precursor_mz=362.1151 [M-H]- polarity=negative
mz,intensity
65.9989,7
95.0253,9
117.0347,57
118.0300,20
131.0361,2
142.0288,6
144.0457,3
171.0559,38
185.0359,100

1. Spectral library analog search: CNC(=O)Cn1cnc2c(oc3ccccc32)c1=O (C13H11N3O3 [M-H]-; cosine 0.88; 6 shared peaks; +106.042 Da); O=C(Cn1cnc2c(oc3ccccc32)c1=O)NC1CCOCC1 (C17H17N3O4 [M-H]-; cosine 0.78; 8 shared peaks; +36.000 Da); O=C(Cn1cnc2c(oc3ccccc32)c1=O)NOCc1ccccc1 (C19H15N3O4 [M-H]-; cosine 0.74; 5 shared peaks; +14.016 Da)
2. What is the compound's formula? C20H17N3O4
3. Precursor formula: C20H16N3O4-
4. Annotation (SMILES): COc1cccc(CNC(=O)Cn2cnc3c(oc4ccccc43)c2=O)c1
5. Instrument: Bruker timsTOF Pro 2
6. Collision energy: 60 eV
7. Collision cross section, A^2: 189.1
